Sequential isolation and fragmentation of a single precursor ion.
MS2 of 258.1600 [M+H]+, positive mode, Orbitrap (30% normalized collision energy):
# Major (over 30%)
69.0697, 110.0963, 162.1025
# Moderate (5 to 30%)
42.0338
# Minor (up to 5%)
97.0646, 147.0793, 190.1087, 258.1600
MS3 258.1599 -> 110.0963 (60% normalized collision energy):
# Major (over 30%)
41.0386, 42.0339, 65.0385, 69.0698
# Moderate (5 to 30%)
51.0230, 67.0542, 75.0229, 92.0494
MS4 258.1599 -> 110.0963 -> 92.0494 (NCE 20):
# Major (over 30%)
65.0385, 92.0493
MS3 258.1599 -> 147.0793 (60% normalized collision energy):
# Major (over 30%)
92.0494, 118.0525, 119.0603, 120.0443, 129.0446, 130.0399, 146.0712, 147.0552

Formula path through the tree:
C15H20N3O+ -(C8H8N2O)-> C7H12N+ -(CH6)-> C6H6N+
C15H20N3O+ -(C7H11O)-> C8H9N3+
1. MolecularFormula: C15H19N3O
2. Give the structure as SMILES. CN(C(=O)C1CCCC1)c1nc2ccccc2n1C
